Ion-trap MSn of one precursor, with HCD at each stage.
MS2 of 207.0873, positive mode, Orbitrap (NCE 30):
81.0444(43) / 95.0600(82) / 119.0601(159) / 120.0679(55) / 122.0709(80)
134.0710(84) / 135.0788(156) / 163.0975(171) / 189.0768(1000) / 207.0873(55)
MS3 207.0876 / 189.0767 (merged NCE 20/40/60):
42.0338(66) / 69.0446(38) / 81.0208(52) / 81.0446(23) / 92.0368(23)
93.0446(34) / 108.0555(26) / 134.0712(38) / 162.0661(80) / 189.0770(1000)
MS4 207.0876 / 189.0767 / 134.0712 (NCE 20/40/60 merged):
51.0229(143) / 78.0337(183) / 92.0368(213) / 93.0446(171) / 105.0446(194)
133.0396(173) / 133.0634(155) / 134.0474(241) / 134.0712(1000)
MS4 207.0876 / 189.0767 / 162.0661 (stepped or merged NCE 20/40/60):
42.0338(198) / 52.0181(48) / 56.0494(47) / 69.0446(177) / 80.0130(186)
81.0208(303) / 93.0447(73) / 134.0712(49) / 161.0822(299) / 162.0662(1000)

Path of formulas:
C9H11N4O2+, minus H2O gives C9H9N4O+, minus C2HNO gives C7H8N3+
C9H11N4O2+, minus H2O gives C9H9N4O+, minus CHN gives C8H8N3O+
adduct	[M+H]+
formula	C9H10N4O2
smiles	Cc1nn(C)c(-n2cccn2)c1C(=O)O
